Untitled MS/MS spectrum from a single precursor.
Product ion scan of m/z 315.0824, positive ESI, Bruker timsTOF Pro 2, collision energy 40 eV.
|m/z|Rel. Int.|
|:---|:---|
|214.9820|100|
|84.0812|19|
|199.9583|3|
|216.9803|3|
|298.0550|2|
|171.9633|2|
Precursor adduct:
[M+H]+
Can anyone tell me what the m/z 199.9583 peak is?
C6H5BrN2O+
From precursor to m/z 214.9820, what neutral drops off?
C5H12N2
What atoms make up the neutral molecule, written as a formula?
C12H19BrN4O
Compound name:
1-[4-bromo-3-(propan-2-yl)-1H-pyrazole-5-carbonyl]piperidin-3-amine
Give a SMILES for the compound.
CC(C)c1n[nH]c(C(=O)N2CCCC(N)C2)c1Br
